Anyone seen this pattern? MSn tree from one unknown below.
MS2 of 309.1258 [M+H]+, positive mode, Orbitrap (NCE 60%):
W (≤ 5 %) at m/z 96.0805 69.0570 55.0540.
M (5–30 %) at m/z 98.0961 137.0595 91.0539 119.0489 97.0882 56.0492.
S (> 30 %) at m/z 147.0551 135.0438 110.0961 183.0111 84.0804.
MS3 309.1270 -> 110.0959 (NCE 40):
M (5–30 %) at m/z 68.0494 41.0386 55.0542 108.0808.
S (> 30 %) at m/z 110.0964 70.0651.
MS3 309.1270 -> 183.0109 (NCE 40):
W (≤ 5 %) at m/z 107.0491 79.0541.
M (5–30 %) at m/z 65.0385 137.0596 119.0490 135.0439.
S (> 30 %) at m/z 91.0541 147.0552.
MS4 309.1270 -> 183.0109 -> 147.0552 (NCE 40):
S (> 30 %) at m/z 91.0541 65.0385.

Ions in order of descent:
C15H21N2O3S+ -(C8H9NO3S)-> C7H12N+
C15H21N2O3S+ -(C7H14N2)-> C8H7O3S+
1. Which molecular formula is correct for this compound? C15H20N2O3S
2. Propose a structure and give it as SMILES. O=S(=O)(c1ccc2c(c1)CCO2)N1CC(N2CCCC2)C1
